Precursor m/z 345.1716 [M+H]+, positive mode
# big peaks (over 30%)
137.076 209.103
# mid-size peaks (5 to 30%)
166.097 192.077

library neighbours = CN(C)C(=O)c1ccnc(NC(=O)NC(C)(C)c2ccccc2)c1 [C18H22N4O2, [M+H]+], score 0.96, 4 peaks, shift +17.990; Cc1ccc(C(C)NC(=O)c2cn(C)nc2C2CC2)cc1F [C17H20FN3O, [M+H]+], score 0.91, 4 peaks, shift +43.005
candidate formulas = C18H21FN4O2 (-1.5 ppm), C21H20N4O (+1.8 ppm), C13H24F4N4S (-4.2 ppm); 29 CHNOPSFCl formulas within 5 ppm
formula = C18H21FN4O2
precursor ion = C18H22FN4O2+
fragments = 209.103 C9H13N4O2+; 192.077 C9H10N3O2+; 166.097 C8H12N3O+; 137.076 C9H10F+
rdbe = 10
smiles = c1nc(NC(=O)NC(C)c2ccc(F)cc2C)ccc1C(=O)N(C)C
instrument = Orbitrap ID-X
collision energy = NCE 20%
